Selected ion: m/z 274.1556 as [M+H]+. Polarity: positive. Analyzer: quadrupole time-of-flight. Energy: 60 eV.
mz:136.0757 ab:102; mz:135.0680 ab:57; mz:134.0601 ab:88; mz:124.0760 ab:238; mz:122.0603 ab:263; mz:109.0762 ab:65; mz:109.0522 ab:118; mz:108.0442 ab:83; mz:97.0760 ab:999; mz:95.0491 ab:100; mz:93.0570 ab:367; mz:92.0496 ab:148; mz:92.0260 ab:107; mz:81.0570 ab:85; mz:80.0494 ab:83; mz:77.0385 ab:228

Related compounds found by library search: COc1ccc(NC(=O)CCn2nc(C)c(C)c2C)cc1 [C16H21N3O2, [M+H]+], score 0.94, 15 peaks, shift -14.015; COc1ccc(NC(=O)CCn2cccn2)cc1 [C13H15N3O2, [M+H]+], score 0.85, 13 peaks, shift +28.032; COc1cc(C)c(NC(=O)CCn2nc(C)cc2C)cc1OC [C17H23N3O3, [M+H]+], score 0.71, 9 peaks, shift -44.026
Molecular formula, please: C15H19N3O2
Composition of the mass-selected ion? C15H20N3O2+
Annotated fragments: 124.0760 C7H10NO+; 122.0603 C7H8NO+; 97.0760 C5H9N2+; 93.0570 C6H7N+; 77.0385 C6H5+
Diagnostic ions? 77.0385 = phenyl
What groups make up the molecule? amide; methoxy; benzene ring; pyrazole
Resolved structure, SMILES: COc1ccc(NC(=O)CCn2nc(C)cc2C)cc1
